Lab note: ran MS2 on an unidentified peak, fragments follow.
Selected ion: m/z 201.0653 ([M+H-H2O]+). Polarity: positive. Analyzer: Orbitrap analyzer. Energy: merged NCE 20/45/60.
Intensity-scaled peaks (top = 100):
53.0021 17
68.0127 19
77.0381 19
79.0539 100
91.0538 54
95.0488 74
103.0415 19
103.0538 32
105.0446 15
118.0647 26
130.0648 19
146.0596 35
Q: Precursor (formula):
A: C11H9N2O2+
Q: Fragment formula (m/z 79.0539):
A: C6H7+
Q: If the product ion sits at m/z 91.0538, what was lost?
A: C4H2N2O2
Q: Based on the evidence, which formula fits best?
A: C11H10N2O3
Q: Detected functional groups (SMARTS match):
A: carboxylic acid, benzene ring, pyrazole
Q: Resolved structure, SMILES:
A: c1(C(=O)O)cc(=O)n(-c2ccc(C)cc2)[nH]1
